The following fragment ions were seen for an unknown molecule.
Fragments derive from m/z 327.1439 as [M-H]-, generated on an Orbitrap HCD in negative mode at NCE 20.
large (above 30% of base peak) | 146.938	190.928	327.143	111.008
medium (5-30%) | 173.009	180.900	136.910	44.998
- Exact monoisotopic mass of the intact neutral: 328.1522
- formula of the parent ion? C16H23O7-
- Which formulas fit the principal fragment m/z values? 173.009 C6H5O6-; 111.008 C5H3O3-; 44.998 CHO2-
- Peak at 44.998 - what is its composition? CHO2-
- Loss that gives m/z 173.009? C10H18O
- Write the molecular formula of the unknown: C16H24O7
- What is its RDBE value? 5
- To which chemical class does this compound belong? Lipids and lipid-like molecules > Prenol lipids > Monoterpenoids
- Anyone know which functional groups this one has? carboxylic acid; ester; alcohol
- What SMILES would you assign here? CC1(C)C2CCC1(C)C(OC(=O)CC(O)(CC(=O)O)C(=O)O)C2
